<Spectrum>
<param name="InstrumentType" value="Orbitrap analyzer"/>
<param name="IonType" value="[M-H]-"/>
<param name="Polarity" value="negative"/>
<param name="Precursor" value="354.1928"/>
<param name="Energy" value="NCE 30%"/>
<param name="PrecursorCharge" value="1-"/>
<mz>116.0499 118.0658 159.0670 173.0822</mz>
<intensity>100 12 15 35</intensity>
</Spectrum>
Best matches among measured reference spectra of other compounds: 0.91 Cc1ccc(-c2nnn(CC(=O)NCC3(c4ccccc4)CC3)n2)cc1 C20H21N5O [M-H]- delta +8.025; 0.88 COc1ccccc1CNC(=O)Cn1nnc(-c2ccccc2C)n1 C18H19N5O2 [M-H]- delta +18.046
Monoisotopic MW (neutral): 355.2008
Write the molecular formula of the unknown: C19H25N5O2
Precursor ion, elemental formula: C19H24N5O2-
Label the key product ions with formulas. 173.0822 C9H9N4-; 159.0670 C8H7N4-; 118.0658 C8H8N-
Write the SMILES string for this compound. Cc1ccc(-c2nnn(CC(=O)NC3CCCC34CCOCC4)n2)cc1
